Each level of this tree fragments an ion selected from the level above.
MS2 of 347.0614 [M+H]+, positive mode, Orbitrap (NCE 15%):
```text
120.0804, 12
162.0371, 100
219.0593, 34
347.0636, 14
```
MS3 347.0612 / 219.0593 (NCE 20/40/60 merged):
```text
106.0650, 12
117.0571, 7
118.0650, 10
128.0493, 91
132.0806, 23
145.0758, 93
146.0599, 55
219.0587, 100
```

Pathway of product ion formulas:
C17H16ClN2O2S+, minus C6H5ClO gives C11H11N2OS+
Question: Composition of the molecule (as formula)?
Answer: C17H15ClN2O2S
Question: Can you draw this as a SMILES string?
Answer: c1cccc(OCC(=O)NC(=S)N2CCc3ccccc32)c1Cl
